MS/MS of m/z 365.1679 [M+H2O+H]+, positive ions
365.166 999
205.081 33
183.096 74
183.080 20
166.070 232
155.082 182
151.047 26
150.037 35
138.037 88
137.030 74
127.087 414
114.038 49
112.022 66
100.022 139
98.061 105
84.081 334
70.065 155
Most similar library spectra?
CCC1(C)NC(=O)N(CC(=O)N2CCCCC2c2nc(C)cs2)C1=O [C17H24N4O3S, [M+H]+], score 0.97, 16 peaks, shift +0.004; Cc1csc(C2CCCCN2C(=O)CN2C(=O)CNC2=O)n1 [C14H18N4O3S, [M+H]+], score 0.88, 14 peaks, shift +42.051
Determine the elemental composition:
C16H21F3N2O3
Formula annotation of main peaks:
127.087 C6H11N2O+, 98.061 C5H8NO+, 84.081 C5H10N+, 70.065 C4H8N+
Which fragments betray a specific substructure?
70.065 = pyrrolinium (proline/pyrrolidine immonium)
What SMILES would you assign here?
COC1CNC(C(=O)NC(C)COc2ccccc2C(F)(F)F)C1
MS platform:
Bruker timsTOF Pro 2
Collision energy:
stepped 20/40/60 eV
CCS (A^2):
183.1
